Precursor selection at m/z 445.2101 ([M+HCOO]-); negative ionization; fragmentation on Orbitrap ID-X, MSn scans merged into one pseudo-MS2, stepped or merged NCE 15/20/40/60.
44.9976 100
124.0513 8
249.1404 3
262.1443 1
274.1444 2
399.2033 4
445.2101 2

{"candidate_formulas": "C21H28N4O4 (+2.1 ppm), C17H36O8S (-3.0 ppm), C21H36O3S2 (+3.3 ppm); 40 CHNOPSFCl formulas within 5 ppm", "formula": "C21H28N4O4", "fragments": "399.2033 C21H27N4O4-; 124.0513 C5H6N3O-", "neutral_losses": "CH2O2 (formic acid from the adduct) to 399.2033", "groups": "amide; methoxy; benzene ring; piperidine; pyrimidine", "smiles": "COc1cc(CNC(=O)CC2CCN(c3ccnc(OC)n3)CC2)cc(OC)c1", "name": "N-[(3,5-DIMETHOXYPHENYL)METHYL]-2-[1-(2-METHOXYPYRIMIDIN-4-YL)PIPERIDIN-4-YL]ACETAMIDE"}
